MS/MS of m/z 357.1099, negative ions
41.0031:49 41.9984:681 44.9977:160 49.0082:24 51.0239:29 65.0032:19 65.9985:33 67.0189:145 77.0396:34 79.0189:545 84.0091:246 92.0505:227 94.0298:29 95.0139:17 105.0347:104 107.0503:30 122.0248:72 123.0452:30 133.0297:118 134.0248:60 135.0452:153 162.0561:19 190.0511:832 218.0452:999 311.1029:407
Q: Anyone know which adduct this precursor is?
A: [M+HCOO]-
Q: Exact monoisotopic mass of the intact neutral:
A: 312.1110
Q: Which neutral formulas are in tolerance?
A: C12H19F3N2O2S (-0.8 ppm), C9H18ClFN6O3 (+1.3 ppm), C17H16N2O4 (+2.2 ppm), C20H15F3 (-2.8 ppm), C13H20F3O3P (+4.7 ppm); 23 CHNOPSFCl formulas within 5 ppm
Q: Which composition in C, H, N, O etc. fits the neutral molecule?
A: C17H16N2O4
Q: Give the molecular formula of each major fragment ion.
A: 218.0452 C11H8NO4-, 190.0511 C10H8NO3-, 41.9984 CNO-
Q: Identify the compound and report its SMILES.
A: O=C(NCC(O)c1ccc(-c2ccco2)o1)Nc1ccccc1
Q: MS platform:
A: Orbitrap ID-X, MSn scans merged into one pseudo-MS2
Q: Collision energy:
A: stepped or merged NCE 15/20/40/60
